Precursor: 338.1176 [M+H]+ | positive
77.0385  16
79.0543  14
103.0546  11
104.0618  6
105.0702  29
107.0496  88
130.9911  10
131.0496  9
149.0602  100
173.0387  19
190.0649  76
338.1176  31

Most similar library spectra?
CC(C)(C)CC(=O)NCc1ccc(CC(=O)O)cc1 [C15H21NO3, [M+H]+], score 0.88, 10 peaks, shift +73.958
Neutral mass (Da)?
337.1096
Formulas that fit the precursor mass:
C15H17ClFN5O (-0.7 ppm), C15H19N3O4S (+2.1 ppm), C17H21Cl2N3 (-2.8 ppm), C16H20FN3S2 (+6.1 ppm); 68 CHNOPSFCl formulas within 10 ppm
Which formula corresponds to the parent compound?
C15H19N3O4S
Mass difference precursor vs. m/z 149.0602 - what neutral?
C6H11N3O2S
Give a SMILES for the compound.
C(C)(C)n1cnc(S(=O)(=O)NCc2ccc(CC(=O)O)cc2)c1
Instrument:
Bruker timsTOF Pro 2
Which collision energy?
stepped 20/40/60 eV
Collision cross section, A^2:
172.3
